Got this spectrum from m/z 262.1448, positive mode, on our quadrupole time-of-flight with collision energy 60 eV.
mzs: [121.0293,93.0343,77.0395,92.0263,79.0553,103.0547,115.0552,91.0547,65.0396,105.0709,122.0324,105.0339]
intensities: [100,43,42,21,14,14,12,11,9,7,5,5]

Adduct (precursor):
[M+H]+
If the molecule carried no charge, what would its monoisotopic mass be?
261.1365
Parent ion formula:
C15H20NO3+
Main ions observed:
121.0293 C7H5O2+, 115.0552 C9H7+, 103.0547 C8H7+, 93.0343 C6H5O+, 92.0263 C6H4O+, 91.0547 C7H7+, 79.0553 C6H7+, 77.0395 C6H5+
Interpret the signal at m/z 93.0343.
C6H5O+
Which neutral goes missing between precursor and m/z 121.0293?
C8H15NO
Are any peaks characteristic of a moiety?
105.0339 = benzoyl, 77.0395 = phenyl
Candidate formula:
C15H19NO3
What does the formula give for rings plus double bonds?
7
Substructures:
amide, methoxy, benzene ring
Predicted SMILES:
C=CCOc1ccccc1C(=O)N1CC(COC)C1
